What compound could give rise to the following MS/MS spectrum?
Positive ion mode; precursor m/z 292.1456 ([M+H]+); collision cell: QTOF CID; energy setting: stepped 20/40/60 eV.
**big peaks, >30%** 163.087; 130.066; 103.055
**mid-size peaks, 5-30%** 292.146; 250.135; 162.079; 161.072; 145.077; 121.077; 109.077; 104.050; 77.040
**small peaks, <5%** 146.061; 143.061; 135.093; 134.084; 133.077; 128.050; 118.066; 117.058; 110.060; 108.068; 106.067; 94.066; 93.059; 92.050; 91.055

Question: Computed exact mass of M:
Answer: 291.1372
Question: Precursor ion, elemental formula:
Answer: C18H18N3O+
Question: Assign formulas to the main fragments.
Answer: 250.135 C16H16N3+; 163.087 C9H11N2O+; 130.066 C9H8N+; 121.077 C7H9N2+; 103.055 C8H7+
Question: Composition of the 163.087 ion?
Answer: C9H11N2O+
Question: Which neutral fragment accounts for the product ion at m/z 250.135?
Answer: C2H2O
Question: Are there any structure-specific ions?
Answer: 77.040 = phenyl
Question: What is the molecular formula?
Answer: C18H17N3O
Question: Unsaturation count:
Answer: 12
Question: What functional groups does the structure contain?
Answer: lactam, aniline nitrogen, nitrile, benzene ring
Question: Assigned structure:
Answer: CC(Nc1ccc2c(c1)NC(=O)CC2)c1cccc(C#N)c1
